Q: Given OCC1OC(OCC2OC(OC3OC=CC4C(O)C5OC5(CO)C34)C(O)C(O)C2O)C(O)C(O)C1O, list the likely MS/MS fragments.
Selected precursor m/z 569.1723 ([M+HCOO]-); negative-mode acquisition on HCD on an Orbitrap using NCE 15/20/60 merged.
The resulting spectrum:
59.0132 73.3 [C2H3O2-]; 71.0132 36.6 [C3H3O2-]; 85.0289 6.4 [C4H5O2-]; 87.0081 2.5 [C3H3O3-]; 89.0238 44.4 [C3H5O3-]; 95.0131 3.4 [C5H3O2-]; 101.0237 14.9 [C4H5O3-]; 113.0238 12.7 [C5H5O3-]; 119.0343 19.4 [C4H7O4-]; 131.0342 5.4 [C5H7O4-];
135.0444 3.3 [C8H7O2-]; 143.0342 12.5 [C6H7O4-]; 149.0447 4.4 [C5H9O5-]; 151.0391 4.9 [C8H7O3-]; 161.0447 19.5 [C6H9O5-]; 179.0553 100.0 [C6H11O6-]; 181.0498 20.9 [C9H9O4-]; 343.1026 4.6 [C15H19O9-]; 361.1133 3.2 [C15H21O10-]; 523.1666 7.6 [C21H31O15-]
